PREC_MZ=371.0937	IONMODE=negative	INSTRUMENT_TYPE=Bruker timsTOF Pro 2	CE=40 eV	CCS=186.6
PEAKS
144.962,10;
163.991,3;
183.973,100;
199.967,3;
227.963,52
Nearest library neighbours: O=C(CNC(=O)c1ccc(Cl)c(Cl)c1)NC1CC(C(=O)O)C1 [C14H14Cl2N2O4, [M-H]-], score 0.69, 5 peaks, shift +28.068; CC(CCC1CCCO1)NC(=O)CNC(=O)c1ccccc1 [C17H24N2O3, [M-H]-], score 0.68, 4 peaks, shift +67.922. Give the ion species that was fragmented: [M-H]-. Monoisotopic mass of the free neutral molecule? 372.1007. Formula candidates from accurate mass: C12H18F6O6 (+0.6 ppm), C17H22Cl2N2O3 (+0.6 ppm), C14H18FN4O5P (+2.9 ppm); 142 CHNOPSFCl formulas within 10 ppm. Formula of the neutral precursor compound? C17H22Cl2N2O3. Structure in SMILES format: COC1CCC(N(C)C(=O)CNC(=O)c2ccc(Cl)c(Cl)c2)CC1.
